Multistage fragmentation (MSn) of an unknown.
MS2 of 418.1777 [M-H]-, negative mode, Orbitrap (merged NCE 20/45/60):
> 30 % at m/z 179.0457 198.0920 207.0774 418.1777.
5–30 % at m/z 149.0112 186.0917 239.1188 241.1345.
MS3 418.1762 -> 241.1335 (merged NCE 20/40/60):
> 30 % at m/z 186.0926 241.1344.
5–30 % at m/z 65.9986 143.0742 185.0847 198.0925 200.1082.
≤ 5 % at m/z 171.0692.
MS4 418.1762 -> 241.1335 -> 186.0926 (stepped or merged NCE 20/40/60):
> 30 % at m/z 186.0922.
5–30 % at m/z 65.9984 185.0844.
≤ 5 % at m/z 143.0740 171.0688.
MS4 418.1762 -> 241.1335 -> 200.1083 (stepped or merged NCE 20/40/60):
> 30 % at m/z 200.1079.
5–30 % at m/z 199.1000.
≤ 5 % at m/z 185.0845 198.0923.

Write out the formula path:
C24H24N3O4- -(C9H7NO3)-> C15H17N2O- -(C3H5N)-> C12H12NO-
C24H24N3O4- -(C9H7NO3)-> C15H17N2O- -(C2H3N)-> C13H14NO-
Provide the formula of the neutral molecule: C24H25N3O4
Output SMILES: Cc1cc(C)c2[nH]c3c(c(=O)c2c1)CN(CC(=O)Nc1ccc2c(c1)OCCO2)CC3
